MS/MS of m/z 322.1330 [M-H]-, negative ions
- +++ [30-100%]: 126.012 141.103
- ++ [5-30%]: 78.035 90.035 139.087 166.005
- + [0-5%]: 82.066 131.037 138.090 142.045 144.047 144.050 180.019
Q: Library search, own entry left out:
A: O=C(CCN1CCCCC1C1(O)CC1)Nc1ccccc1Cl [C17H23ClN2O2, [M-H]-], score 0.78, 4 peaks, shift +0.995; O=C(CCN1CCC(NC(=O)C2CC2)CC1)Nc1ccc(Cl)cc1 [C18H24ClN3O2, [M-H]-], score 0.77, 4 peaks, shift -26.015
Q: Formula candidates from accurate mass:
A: C13H25NO6S (+0.1 ppm), C16H22ClN3O2 (+0.7 ppm), C8H20F3N5O5 (-4.3 ppm), C12H26N3O3PS (-9.2 ppm); 35 CHNOPSFCl formulas within 10 ppm
Q: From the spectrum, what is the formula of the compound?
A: C16H22ClN3O2
Q: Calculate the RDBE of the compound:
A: 7
Q: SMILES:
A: CNC(=O)C1CCN(CCC(=O)Nc2cccc(Cl)c2)CC1
Q: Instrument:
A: Bruker timsTOF Pro 2
Q: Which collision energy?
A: 60 eV
Q: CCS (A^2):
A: 174.0
